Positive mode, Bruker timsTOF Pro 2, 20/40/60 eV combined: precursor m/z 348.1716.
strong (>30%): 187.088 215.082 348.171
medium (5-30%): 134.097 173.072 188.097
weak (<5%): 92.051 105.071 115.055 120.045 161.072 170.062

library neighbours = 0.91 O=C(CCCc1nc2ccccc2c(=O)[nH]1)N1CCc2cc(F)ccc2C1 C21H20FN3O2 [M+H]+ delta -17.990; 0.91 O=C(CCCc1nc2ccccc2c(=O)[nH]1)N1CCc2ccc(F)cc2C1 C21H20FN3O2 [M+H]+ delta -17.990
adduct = [M+H]+
candidate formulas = C9H24F2N7O3P (-0.9 ppm), C21H21N3O2 (+2.7 ppm), C12H28Cl2FN5O (-3.4 ppm), C11H25N9S2 (-9.0 ppm); 51 CHNOPSFCl formulas within 10 ppm
formula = C21H21N3O2
smiles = O=C(CCCc1nc2ccccc2c(=O)[nH]1)N1CCc2ccccc2C1
